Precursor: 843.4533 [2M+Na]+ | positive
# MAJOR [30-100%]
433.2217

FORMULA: C23H30N4O3
FRAGMENTS: 433.2217 C23H30N4NaO3+
INSTRUMENT: Bruker timsTOF Pro 2
COLLISION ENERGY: 20/40/60 eV combined
CCS: 290.9
